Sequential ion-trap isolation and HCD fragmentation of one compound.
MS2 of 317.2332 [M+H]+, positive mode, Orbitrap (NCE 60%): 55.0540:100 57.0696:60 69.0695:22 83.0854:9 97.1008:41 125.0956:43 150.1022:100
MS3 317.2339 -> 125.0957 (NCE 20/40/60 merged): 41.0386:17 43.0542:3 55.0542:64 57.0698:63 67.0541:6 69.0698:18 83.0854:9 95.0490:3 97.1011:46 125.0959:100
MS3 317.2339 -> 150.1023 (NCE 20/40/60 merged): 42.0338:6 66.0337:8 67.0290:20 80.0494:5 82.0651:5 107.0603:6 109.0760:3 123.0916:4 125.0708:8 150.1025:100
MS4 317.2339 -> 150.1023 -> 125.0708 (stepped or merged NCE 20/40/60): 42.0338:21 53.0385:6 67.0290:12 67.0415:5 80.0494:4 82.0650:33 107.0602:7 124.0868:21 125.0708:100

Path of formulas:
C18H29N4O+ -(C10H16N4)-> C8H13O+
C18H29N4O+ -(C10H17NO)-> C8H12N3+
Question: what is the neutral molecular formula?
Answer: C18H28N4O
Question: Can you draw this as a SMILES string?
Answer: Cc1cc(C)nc(N2CCN(C(=O)C3C(C)(C)C3(C)C)CC2)n1
